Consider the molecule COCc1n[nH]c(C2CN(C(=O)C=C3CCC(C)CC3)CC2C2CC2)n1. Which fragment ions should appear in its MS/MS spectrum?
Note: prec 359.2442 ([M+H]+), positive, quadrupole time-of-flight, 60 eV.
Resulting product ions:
# +++, >30%
162.1036 [C9H12N3+], 137.0973 [C9H13O+], 133.0765 [C8H9N2+], 109.1017 [C8H13+], 93.0705 [C7H9+], 91.0548 [C7H7+], 81.0706 [C6H9+], 67.0550 [C5H7+]
CCS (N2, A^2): 194.5
